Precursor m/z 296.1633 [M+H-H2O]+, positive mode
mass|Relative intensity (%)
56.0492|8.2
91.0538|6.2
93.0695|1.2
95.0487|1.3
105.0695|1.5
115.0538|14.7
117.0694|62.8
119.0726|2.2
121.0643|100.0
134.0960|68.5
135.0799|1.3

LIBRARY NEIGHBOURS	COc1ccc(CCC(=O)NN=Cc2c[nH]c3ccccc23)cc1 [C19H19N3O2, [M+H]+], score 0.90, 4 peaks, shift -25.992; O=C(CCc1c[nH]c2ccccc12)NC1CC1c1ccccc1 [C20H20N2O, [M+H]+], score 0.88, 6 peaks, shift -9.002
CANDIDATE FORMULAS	C12H28FN3OS2 (+2.6 ppm), C19H23NO3 (-3.8 ppm), C15H19N7O (+4.7 ppm); 15 CHNOPSFCl formulas within 5 ppm
FORMULA	C19H23NO3
FRAGMENTS	134.0960 C9H12N+; 121.0643 C8H9O+; 117.0694 C9H9+; 115.0538 C9H7+; 91.0538 C7H7+; 56.0492 C3H6N+
SMILES	COc1ccc(CCC(=O)NCC(C)(O)c2ccccc2)cc1
INSTRUMENT	Orbitrap ID-X
COLLISION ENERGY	NCE 60
